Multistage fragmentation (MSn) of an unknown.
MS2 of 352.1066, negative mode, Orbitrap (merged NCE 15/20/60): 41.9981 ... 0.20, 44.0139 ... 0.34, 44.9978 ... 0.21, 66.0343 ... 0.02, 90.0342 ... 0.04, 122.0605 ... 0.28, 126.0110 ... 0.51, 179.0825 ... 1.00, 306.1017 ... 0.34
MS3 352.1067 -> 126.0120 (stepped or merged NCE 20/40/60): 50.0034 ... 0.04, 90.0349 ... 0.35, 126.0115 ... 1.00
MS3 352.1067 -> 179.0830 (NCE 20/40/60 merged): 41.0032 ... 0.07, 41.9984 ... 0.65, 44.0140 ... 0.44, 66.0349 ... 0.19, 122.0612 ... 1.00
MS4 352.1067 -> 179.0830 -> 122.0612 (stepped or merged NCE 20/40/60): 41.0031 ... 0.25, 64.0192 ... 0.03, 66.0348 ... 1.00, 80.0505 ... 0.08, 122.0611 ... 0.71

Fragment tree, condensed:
C16H19ClN3O4- -(C10H14N2O4)-> C6H5ClN-
C16H19ClN3O4- -(C7H8ClNO2)-> C9H11N2O2- -(C2H3NO)-> C7H8NO-
- What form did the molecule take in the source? [M+HCOO]-
- Deduce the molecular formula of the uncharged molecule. C15H18ClN3O2
- Output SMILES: Cn1cccc1C(O)CCNC(=O)Nc1ccccc1Cl
